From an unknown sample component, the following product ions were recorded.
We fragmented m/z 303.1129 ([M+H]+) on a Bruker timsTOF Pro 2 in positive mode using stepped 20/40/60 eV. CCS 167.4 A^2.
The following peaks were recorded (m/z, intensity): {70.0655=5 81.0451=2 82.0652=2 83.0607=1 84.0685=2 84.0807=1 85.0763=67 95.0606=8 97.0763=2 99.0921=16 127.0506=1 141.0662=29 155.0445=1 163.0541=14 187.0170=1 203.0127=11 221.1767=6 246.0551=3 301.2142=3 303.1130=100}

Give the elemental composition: C11H18N4O4S. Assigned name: 1,3-dimethyl-5-[(2-methylpiperazin-1-yl)sulfonyl]-1,2,3,4-tetrahydropyrimidine-2,4-dione. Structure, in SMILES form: CC1CNCCN1S(=O)(=O)c1cn(C)c(=O)n(C)c1=O.
